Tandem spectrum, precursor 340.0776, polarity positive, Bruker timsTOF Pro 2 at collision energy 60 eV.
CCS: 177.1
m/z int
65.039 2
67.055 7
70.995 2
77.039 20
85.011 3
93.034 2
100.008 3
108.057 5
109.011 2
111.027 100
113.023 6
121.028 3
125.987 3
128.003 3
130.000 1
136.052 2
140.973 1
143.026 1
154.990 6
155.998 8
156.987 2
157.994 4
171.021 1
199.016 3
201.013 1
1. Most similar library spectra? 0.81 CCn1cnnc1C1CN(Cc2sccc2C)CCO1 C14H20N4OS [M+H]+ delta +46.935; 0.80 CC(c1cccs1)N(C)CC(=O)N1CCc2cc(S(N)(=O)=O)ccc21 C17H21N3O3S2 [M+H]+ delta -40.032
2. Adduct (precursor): [M+H]+
3. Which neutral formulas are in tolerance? C15H10FN7S (+0.2 ppm), C16H18ClNO3S (+2.2 ppm), C8H16F3N3O6S (-2.6 ppm), C9H15ClFN7O2S (+6.7 ppm); 94 CHNOPSFCl formulas within 10 ppm
4. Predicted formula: C16H18ClNO3S
5. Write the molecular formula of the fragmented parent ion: C16H19ClNO3S+
6. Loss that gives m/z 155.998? C9H14NOS
7. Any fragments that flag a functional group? 77.039 = phenyl
8. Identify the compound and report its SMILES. COc1cc(C(=O)N(C)Cc2sccc2C)cc(Cl)c1OC
